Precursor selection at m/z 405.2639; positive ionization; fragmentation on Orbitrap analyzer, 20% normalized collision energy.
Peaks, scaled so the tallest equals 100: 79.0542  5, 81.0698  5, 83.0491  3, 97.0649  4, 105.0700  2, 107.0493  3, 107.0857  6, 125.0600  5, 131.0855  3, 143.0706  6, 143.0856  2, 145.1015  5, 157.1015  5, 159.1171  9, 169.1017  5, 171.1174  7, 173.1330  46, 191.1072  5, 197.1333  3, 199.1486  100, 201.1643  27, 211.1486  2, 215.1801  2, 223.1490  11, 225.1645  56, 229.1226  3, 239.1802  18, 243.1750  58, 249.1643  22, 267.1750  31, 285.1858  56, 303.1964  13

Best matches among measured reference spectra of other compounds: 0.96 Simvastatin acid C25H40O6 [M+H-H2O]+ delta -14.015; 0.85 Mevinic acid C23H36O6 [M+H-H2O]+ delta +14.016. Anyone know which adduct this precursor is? [M+H]+. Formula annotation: C24H36O5. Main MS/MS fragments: 285.1858 C19H25O2+, 243.1750 C17H23O+, 225.1645 C17H21+, 199.1486 C15H19+, 173.1330 C13H17+. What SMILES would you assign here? OC1CC(=O)OC(CCC2C(C)C=CC3=CC(C)CC(OC(=O)C(C)CC)C32)C1. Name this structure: lovastatin.
